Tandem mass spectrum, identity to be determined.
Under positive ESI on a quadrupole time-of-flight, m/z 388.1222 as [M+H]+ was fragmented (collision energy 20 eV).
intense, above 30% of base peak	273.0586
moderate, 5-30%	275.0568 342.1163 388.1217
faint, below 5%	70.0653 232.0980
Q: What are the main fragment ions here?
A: 342.1163 C19H20NO3S+, 273.0586 C15H13O3S+, 70.0653 C4H8N+
Q: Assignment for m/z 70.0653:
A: C4H8N+
Q: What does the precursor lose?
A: CH2O2 (formic acid (or H2O + CO)) to 342.1163
Q: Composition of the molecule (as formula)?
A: C20H21NO5S
Q: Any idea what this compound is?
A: (2R)-1-{4-[(4-methylbenzenesulfonyl)methyl]benzoyl}pyrrolidine-2-carboxylic acid
Q: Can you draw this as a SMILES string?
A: c1cc(C)ccc1S(=O)(=O)Cc1ccc(C(=O)N2CCCC2C(=O)O)cc1
